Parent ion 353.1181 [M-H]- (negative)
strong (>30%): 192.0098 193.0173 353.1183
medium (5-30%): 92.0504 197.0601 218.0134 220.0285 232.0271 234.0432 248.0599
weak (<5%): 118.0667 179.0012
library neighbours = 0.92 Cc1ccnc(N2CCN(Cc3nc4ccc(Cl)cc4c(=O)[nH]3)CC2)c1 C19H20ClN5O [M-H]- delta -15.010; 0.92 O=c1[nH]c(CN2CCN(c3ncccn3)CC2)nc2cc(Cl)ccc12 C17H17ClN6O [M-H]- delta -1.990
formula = C19H19ClN4O
smiles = C1CN(Cc2nc3cc(Cl)ccc3c(=O)[nH]2)CCN1c1ccccc1
name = 7-chloro-2-[(4-phenylpiperazin-1-yl)methyl]-3,4-dihydroquinazolin-4-one
instrument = Bruker timsTOF Pro 2
collision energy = 40 eV
ccs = 191.2
